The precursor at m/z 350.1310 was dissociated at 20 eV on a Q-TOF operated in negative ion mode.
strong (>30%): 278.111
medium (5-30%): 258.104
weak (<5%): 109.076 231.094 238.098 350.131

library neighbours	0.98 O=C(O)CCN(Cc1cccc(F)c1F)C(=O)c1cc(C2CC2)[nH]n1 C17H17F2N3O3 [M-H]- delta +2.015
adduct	[M-H]-
neutral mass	351.1394
formula	C17H19F2N3O3
precursor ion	C17H18F2N3O3-
smiles	CC(C)c1cc(C(=O)N(CCC(=O)O)Cc2cccc(F)c2F)n[nH]1
